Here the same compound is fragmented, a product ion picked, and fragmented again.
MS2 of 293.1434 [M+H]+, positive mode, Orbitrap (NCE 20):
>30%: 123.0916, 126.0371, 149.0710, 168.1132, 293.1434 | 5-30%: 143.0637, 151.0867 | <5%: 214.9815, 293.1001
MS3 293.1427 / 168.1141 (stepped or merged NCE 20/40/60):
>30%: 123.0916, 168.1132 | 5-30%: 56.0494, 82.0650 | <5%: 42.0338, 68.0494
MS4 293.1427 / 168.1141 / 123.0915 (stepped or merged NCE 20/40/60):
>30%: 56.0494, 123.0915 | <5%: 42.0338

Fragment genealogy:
C14H21N4OS+, minus C6H7NS gives C8H14N3O+, minus CH3NO gives C7H11N2+
formula: C14H20N4OS
smiles: Cc1csc(C(C)NC(=O)Cc2c(C)nn(C)c2C)n1
